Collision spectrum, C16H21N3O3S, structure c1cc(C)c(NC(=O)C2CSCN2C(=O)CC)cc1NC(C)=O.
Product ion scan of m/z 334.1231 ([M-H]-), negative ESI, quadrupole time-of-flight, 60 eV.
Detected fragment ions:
(80.051 4) <C5H6N->
(84.975 4) <C3HOS->
(98.062 5) <C5H8NO->
(121.077 100) <C7H9N2->
(147.057 5) <C8H7N2O->
(163.088 49) <C9H11N2O->
(186.043 3) <C10H6N2O2->
(189.066 3) <C10H9N2O2->
